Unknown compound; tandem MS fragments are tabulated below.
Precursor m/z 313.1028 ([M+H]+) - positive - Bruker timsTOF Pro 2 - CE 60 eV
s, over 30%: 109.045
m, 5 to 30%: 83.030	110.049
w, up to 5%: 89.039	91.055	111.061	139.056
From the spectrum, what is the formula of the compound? C14H17FN2O3S
Which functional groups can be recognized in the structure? amide, imide, methoxy, urea, thioether, benzene ring, aryl fluoride
Inferred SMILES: C=CCNC(=O)NC(=O)CSCc1cc(F)ccc1OC
